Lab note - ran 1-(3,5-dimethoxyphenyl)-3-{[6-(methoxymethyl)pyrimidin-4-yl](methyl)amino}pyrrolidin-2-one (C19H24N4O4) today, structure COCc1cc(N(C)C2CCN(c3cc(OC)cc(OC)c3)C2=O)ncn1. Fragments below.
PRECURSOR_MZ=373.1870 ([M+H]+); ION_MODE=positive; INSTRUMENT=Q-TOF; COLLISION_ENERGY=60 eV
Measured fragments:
above 30% of base peak: m/z 107.0607 [C6H7N2+],138.0680 [C6H8N3O+],166.0867 [C9H12NO2+]
5-30%: m/z 68.0495 [C4H6N+],80.0496 [C5H6N+],121.0763,122.0367,137.0603 [C8H9O2+],148.0839,150.0553 [C8H8NO2+],151.0633,160.0875 [C9H10N3+],161.0903,162.0616,176.0737,178.0937,180.1141 [C9H14N3O+],192.1077
